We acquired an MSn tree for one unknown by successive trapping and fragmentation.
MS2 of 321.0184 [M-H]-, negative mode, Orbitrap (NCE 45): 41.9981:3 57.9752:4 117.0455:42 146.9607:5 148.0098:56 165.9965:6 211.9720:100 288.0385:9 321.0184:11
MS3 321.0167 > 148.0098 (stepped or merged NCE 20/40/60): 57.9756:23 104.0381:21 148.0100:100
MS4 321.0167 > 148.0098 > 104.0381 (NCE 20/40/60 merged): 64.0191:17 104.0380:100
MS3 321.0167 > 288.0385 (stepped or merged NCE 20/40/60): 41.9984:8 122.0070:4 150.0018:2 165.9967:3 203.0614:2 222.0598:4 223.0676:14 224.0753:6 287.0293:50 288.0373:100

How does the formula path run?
C14H10FN2O2S2- -(C7H6FO2S)-> C7H4N2S- -(CS)-> C6H4N2-
C14H10FN2O2S2- -(HS)-> C14H9FN2O2S-
{"formula": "C14H11FN2O2S2", "smiles": "O=S1(=O)N=C(SCc2ccc(F)cc2)Nc2ccccc21"}
